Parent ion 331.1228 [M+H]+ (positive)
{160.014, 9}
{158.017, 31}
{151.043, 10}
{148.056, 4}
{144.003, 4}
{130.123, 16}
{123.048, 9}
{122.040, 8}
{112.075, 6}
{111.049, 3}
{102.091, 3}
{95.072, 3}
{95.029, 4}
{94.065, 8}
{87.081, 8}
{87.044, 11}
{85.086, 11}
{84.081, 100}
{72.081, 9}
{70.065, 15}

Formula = C15H20ClFN2O3
Fragments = 158.017 C7H6ClFN+; 130.123 C7H16NO+; 123.048 C7H6FN+; 122.040 C7H5FN+; 87.044 C4H7O2+; 84.081 C5H10N+; 72.081 C4H10N+; 70.065 C4H8N+
Groups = ester, amide, tertiary amine, benzene ring, aryl fluoride, aryl chloride
Smiles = Fc1ccc(NC(=O)CN(C)C(C)(C)C(=O)OCC)c(Cl)c1
Instrument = Bruker timsTOF Pro 2
Collision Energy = 60 eV
Ccs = 178.7
